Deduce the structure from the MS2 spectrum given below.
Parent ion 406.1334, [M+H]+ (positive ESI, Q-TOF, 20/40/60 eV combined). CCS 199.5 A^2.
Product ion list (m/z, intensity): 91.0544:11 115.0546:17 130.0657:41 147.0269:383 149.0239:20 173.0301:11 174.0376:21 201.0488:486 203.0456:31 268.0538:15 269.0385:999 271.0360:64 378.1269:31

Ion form [M+H]+; neutral M computed as 406.1334 - 1.0073 = 405.1261.
Considering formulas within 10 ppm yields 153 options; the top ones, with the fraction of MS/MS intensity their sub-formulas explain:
C21H19N5O2S +0.4 ppm, 100%
C20H21ClFN3O3 +1.4 ppm, 100%
C19H21FN3O4P +1.9 ppm, 100%
C18H20FN5O3S -2.4 ppm, 100%
Candidate C21H19N5O2S preferred (+0.4 ppm, RDBE 15); candidates such as C20H21ClFN3O3 achieve the same coverage only with more heteroatom kinds.
So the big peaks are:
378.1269 C21H20N3O2S+, loss of nitrogen (N2)
269.0385 C14H9N2O2S+, loss of C7H11N3
Structural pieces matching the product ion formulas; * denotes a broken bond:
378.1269 *C(*)(CCC#C)CCNC(=O)c1cnc2sc(Cc3ccccc3)cn2c1=O
269.0385 *C(=O)c1cnc2sc(Cc3ccccc3)cn2c1=O
Structure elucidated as C#CCCC1(CCNC(=O)c2cnc3sc(Cc4ccccc4)cn3c2=O)N=N1; its formula is C21H19N5O2S.
